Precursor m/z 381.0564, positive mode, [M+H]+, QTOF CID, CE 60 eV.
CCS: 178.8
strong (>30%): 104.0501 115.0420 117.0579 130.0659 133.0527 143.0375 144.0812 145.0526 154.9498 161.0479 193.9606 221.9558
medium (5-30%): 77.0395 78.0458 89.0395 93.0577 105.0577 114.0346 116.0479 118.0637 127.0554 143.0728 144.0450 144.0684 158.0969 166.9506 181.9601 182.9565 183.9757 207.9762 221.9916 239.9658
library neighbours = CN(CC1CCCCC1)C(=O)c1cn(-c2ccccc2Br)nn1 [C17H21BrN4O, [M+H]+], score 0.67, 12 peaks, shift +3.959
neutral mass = 380.0484
formula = C15H17BrN4O3
fragments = 161.0479 C7H5N4O+, 154.9498 C6H4Br+, 145.0526 C7H5N4+, 133.0527 C6H5N4+, 78.0458 C6H6+
smiles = CC(C)N(CCC(=O)O)C(=O)c1cn(-c2ccccc2Br)nn1
name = 3-{1-[1-(2-bromophenyl)-1H-1,2,3-triazol-4-yl]-N-(propan-2-yl)formamido}propanoic acid
